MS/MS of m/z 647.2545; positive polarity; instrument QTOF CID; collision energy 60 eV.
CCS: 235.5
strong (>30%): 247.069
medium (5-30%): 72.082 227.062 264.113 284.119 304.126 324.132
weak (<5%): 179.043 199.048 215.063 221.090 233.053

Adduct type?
[2M+H]+
Main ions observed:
324.132 C16H17F3N3O+, 304.126 C16H16F2N3O+, 284.119 C16H15FN3O+, 72.082 C4H10N+
Fragment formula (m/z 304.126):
C16H16F2N3O+
Q: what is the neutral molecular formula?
C16H16F3N3O
Annotated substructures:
lactam; aniline nitrogen; nitrile; benzene ring; trifluoromethyl
Top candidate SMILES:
N#Cc1cc(NCC2CC(=O)N(C3CC3)C2)ccc1C(F)(F)F
